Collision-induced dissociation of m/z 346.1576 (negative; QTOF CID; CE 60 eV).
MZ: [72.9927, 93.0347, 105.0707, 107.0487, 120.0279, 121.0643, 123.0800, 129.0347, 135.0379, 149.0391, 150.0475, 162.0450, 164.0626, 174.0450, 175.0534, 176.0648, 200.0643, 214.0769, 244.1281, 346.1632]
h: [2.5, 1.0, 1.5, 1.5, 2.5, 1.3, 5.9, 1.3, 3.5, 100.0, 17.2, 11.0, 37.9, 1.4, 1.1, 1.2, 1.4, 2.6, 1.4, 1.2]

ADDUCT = [M-H]-
CANDIDATE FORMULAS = C18H22FN3O3 (+1.0 ppm), C13H22F5N3O2 (+4.8 ppm), C13H25N5O4S (+6.2 ppm), C10H23F2N5O6 (+9.3 ppm); 48 CHNOPSFCl formulas within 10 ppm
FORMULA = C18H22FN3O3
SMILES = Cn1c(N2CCC(C3CCC(C(=O)O)O3)CC2)nc2c(F)cccc21
